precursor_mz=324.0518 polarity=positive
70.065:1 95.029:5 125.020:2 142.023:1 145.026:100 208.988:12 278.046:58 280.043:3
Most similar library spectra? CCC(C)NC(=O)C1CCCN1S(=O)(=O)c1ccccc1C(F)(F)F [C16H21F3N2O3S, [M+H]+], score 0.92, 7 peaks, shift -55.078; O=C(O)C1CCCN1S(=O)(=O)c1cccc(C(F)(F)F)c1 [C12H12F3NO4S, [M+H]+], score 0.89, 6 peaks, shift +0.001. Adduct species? [M+H]+. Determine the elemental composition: C12H12F3NO4S. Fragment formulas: 278.046 C11H11F3NO2S+; 208.988 C7H4F3O2S+; 145.026 C7H4F3+. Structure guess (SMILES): O=C(O)C1CCCN1S(=O)(=O)c1ccccc1C(F)(F)F. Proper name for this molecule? 1-[2-(trifluoromethyl)benzenesulfonyl]pyrrolidine-2-carboxylic acid. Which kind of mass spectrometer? Bruker timsTOF Pro 2. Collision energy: 20/40/60 eV combined. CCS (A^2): 154.3.
